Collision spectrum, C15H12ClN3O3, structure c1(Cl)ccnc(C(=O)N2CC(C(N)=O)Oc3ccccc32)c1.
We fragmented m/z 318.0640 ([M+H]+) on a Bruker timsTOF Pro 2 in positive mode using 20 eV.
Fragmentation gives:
strong (>30%): 318.0647 158.0008 139.9903
medium (5-30%): 273.0433 111.9954 134.0606
weak (<5%): 157.0167
